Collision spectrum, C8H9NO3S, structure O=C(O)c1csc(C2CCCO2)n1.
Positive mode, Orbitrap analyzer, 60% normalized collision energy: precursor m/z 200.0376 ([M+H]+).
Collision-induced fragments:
mz,intensity,formula
41.0385,113,C3H5+
43.0541,138,C3H7+
56.9791,58,
65.0383,63,
71.0488,999,C4H7O+
92.0492,34,
96.0441,45,
109.0104,20,C6H5S+
111.9849,33,C4H2NOS+
129.9955,61,C4H4NO2S+
136.0214,72,C7H6NS+
200.0375,21,C8H10NO3S+
